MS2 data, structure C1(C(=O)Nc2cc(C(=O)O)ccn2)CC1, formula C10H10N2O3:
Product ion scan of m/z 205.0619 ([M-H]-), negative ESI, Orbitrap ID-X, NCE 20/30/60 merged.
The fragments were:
41.998 ... 7 (CNO-)
66.034 ... 2 (C4H4N-)
84.045 ... 14 (C4H6NO-)
93.045 ... 32 (C5H5N2-)
161.071 ... 100 (C9H9N2O-)
205.061 ... 5 (C10H9N2O3-)
